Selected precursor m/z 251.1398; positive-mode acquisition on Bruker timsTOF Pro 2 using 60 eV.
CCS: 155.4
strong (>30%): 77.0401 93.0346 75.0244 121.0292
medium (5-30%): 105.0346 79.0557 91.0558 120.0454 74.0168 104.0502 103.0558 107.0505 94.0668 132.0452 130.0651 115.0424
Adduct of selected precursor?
[M+H]+
Give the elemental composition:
C13H18N2O3
Resolved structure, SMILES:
CCN(CC)C(=O)c1cccc(OCC(N)=O)c1
